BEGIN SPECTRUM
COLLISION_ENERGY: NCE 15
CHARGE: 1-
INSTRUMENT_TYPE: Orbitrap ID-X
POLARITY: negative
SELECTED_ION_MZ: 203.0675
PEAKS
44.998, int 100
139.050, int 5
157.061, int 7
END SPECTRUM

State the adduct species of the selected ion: [M+HCOO]-. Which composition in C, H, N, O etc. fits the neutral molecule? C6H10N2O3. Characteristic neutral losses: CH2O2 (formic acid from the adduct) to 157.061. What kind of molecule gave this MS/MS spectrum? Organic acids and derivatives > Carboxylic acids and derivatives > Amino acids, peptides, and analogues. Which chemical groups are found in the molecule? amide, lactam, alcohol. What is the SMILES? NC(=O)CN1CC(O)CC1=O. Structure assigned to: oxiracetam.
